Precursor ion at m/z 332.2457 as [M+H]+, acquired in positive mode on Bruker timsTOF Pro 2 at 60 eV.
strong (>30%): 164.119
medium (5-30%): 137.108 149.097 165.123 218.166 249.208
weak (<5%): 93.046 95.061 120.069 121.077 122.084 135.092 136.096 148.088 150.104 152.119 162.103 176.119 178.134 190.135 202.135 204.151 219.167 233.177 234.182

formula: C18H29N5O
groups: aniline nitrogen, urea, piperidine, pyrimidine
smiles: Cc1cc(N2CCC(N(C)C(=O)NC3CC3)CC2)nc(C(C)C)n1
